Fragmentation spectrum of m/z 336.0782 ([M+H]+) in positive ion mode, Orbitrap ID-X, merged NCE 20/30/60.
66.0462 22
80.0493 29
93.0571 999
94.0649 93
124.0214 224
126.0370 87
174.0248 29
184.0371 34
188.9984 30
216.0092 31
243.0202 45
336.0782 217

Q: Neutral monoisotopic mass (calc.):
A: 335.0704
Q: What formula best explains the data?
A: C16H12F3N3S
Q: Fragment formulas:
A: 243.0202 C10H6F3N2S+; 216.0092 C9H5F3NS+; 184.0371 C9H5F3N+; 126.0370 C6H8NS+; 124.0214 C6H6NS+; 94.0649 C6H8N+; 93.0571 C6H7N+
Q: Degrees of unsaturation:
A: 11
